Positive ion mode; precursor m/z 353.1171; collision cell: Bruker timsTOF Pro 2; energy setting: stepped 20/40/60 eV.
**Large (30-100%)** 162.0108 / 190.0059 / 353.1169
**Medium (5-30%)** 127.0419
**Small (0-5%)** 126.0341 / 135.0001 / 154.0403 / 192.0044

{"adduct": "[M+H]+", "formula": "C19H17ClN4O", "smiles": "O=C(c1cc(Cl)cc2cccnc12)N1CCC(c2cnccn2)CC1"}
